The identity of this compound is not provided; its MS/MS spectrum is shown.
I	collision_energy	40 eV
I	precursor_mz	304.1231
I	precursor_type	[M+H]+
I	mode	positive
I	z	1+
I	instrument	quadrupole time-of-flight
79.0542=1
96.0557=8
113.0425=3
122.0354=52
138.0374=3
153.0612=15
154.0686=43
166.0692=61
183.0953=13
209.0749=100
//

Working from [M+H]+: M = 304.1231 - 1.0073 = 303.1158 Da.
Of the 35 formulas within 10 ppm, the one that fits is C14H17N5OS (+1.5 ppm, RDBE 9).
How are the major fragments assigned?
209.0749 C10H13N2OS+, loss of C4H5N3
183.0953 C9H15N2S+, loss of C5H3N3O
166.0692 C9H12NS+, loss of C5H6N4O
154.0686 C8H12NS+, loss of C6H6N4O
153.0612 C8H11NS+, loss of C6H7N4O
122.0354 C5H4N3O+, loss of C9H14N2S
96.0557 C4H6N3+, loss of C10H12N2OS
Bond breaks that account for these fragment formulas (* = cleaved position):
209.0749 *C(=O)NCCc1nc2c(s1)CCCC2
183.0953 *NCCc1nc2c(s1)CCCC2
166.0692 *CCc1nc2c(s1)CCCC2
154.0686 *Cc1nc2c(s1)CCCC2
Everything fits O=C(NCCc1nc2c(s1)CCCC2)Nc1cccnn1, a C14H17N5OS molecule.
